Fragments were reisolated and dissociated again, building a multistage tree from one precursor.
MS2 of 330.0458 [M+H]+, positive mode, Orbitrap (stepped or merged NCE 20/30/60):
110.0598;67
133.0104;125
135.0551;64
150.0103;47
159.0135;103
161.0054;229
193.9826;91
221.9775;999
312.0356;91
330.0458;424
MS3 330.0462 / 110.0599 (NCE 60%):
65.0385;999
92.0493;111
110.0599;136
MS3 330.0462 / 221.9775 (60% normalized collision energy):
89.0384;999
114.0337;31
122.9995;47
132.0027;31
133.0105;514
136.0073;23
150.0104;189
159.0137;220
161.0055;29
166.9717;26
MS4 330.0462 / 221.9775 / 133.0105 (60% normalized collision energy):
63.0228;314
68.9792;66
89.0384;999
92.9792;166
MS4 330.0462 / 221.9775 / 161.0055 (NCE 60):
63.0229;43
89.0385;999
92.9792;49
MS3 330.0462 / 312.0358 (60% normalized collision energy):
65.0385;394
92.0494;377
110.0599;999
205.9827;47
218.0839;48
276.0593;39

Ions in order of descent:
C16H13ClN3OS+, minus C6H8N2 gives C10H5ClNOS+, minus CClN gives C9H5OS+
C16H13ClN3OS+, minus H2O gives C16H11ClN3S+
Formula	C16H12ClN3OS
Smiles	O=C(NCc1ccccn1)c1sc(Cl)nc1-c1ccccc1
